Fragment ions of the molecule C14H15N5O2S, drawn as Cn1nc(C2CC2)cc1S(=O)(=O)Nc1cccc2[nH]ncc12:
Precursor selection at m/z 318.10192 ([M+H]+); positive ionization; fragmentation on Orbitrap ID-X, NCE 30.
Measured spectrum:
80.04937 [0.02]  81.05721 [0.24]  94.06506 [0.03]  95.06024 [0.03] [C5H7N2+]  105.04465 [0.04] [C6H5N2+]  121.07597 [0.10] [C7H9N2+]  122.08373 [0.09] [C7H10N2+]  123.09157 [0.12] [C7H11N2+]  132.05554 [0.84] [C7H6N3+]  133.06332 [1.00] [C7H7N3+]  187.05350 [0.90] [C7H11N2O2S+]  254.13982 [0.41]  318.10162 [0.26] [C14H16N5O2S+]
